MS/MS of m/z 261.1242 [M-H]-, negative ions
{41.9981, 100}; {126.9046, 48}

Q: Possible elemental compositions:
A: C14H18N2O3 (-1.0 ppm), C9H19ClN6O (+2.2 ppm), C7H18N8OS (-3.6 ppm), C7H15FN8O2 (+4.9 ppm); 7 CHNOPSFCl formulas within 5 ppm
Q: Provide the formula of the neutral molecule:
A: C14H18N2O3
Q: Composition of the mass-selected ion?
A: C14H17N2O3-
Q: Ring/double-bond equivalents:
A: 7
Q: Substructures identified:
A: amide, pyridine
Q: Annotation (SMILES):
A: O=C(NOCc1cccnc1)C12CCCC1OCC2
Q: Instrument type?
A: Orbitrap ID-X
Q: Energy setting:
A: 60% (normalized)
